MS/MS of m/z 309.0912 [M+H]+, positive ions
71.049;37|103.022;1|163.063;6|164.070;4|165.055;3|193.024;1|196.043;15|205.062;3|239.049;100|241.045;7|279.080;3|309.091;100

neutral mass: 308.0831
formula: C14H16N2O4S
smiles: COc1ccc(-c2nnc(SC3CCOC3)o2)cc1OC
instrument: Bruker timsTOF Pro 2
collision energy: 20 eV
ccs: 172.6
